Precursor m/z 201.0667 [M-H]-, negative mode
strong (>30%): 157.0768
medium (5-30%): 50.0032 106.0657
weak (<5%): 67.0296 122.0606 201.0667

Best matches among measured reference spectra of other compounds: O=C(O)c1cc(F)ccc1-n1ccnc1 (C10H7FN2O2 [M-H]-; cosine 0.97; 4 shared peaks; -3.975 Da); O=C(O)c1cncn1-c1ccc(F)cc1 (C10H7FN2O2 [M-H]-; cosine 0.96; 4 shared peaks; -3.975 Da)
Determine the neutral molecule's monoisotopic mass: 202.0742
Predicted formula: C11H10N2O2
Which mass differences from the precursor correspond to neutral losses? CO2 (carbon dioxide) to 157.0768
Structure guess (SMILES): Cc1ccc(-n2ccnc2)c(C(=O)O)c1
Which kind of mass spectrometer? Orbitrap ID-X
CE: merged NCE 15/20/60
